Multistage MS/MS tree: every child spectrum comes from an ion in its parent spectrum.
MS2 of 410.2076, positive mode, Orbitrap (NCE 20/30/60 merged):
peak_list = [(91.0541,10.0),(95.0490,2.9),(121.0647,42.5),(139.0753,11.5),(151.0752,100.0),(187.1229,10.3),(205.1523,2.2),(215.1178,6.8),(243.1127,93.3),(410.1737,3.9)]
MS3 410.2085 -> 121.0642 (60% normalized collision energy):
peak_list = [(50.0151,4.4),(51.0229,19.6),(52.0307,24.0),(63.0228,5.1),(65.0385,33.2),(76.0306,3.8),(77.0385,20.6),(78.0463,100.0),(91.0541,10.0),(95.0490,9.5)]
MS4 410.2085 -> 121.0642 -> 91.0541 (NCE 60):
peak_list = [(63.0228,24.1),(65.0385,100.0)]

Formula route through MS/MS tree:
C23H28N3O4+ -(C15H19N3O3)-> C8H9O+ -(CH2O)-> C7H7+
adduct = [M+H]+
formula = C23H27N3O4
smiles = COc1ccc(CNC(=O)c2ccc3c(c2)N(C)C(=O)C2CCCCN32)c(OC)c1
name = N-[(2,4-DIMETHOXYPHENYL)METHYL]-5-METHYL-6-OXO-5H,6H,6AH,7H,8H,9H,10H-PYRIDO[1,2-A]QUINOXALINE-3-CARBOXAMIDE
